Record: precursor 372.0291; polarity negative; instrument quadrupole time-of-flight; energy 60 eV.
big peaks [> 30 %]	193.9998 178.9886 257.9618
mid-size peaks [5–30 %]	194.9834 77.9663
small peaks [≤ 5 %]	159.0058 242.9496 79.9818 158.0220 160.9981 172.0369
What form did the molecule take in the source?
[M-H]-
Chemical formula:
C13H15ClF3NO4S
Annotated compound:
4-chloro-N-[(3-hydroxy-2-methyloxolan-3-yl)methyl]-3-(trifluoromethyl)benzene-1-sulfonamide
Structure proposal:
CC1OCCC1(O)CNS(=O)(=O)c1ccc(Cl)c(C(F)(F)F)c1
